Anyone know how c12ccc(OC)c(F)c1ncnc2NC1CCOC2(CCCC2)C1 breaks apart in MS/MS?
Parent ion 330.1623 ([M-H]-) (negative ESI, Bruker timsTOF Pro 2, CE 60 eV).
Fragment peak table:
202.042,100% C10H5FN3O-
204.058,27% C10H7FN3O-
216.058,21% C11H7FN3O-
270.105,21% C15H13FN3O-
177.037,20%
163.032,13% C8H4FN2O-
135.013,12%
178.042,12% C8H5FN3O-
230.074,11% C12H9FN3O-
188.027,10% C9H3FN3O-
189.047,9% C10H6FN2O-
157.028,7%
149.040,7%
154.041,5% C9H4N3-
161.016,5% C8H2FN2O-
190.042,5% C9H5FN3O-
136.020,4%
215.050,4%
284.121,3% C16H15FN3O-
174.024,3% C9H3FN2O-
Ion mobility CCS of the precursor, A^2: 183.6
